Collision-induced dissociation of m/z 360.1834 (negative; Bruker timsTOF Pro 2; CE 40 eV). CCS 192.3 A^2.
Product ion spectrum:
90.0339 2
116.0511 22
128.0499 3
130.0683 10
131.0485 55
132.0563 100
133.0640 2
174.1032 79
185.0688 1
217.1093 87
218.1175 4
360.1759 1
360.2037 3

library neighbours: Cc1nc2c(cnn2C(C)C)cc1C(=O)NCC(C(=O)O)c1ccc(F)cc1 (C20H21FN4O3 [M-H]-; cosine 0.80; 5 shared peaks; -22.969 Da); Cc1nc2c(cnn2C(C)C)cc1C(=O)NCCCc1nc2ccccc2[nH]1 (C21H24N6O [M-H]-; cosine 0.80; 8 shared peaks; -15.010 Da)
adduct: [M-H]-
formula: C21H23N5O
fragments: 217.1093 C11H13N4O-, 174.1032 C10H12N3-, 132.0563 C7H6N3-
smiles: c1(CCNC(=O)c2cc3cnn(C(C)C)c3nc2C)c[nH]c2ccccc12
name: N-[2-(1H-indol-3-yl)ethyl]-6-methyl-1-(propan-2-yl)-1H-pyrazolo[3,4-b]pyridine-5-carboxamide
